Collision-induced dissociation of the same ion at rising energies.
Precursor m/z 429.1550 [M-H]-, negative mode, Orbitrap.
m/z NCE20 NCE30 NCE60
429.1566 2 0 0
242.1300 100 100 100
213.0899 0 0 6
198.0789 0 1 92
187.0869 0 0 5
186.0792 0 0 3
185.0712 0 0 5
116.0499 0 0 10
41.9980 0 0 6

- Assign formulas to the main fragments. 242.1300 C14H16N3O-; 198.0789 C12H10N2O-; 116.0499 C8H6N-
- Anyone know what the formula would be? C22H21F3N4O2
- Structure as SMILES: Cc1cccc(C2=NC3(CCN(C(=O)Nc4ccccc4C(F)(F)F)CC3)NC2=O)c1
